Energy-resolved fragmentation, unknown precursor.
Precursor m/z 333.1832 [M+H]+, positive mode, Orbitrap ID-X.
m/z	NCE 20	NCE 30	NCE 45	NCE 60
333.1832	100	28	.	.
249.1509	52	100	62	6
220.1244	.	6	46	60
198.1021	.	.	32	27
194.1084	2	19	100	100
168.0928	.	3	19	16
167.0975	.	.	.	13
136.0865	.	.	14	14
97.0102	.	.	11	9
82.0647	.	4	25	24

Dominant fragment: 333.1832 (C16H22FN6O+) at low energy, 194.1084 (C10H13FN3+) at high energy.
FRAGMENTS: 249.1509 C13H18FN4+; 220.1244 C12H15FN3+; 198.1021 C12H12N3+; 194.1084 C10H13FN3+; 168.0928 C8H11FN3+; 136.0865 C7H10N3+; 82.0647 C5H8N+
FORMULA: C16H21FN6O
SMILES: Cc1nnc(CN2CCN(c3nc(C4CC4)nc(C)c3F)CC2)o1
